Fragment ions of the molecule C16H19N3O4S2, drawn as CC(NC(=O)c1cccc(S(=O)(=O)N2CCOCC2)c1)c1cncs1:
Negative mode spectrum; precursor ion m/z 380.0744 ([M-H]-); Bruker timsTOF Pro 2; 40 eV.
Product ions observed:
m/z (Th)	Relative
83.9916	32
126.0017	32
146.0613	3
150.0231	100
196.0637	5
203.0407	3
226.0542	6
230.0525	6
278.9904	10
295.0771	24
310.0586	4
312.0381	3
319.0757	7
346.0881	5
353.0636	8
380.0756	4
Collision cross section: 188.6
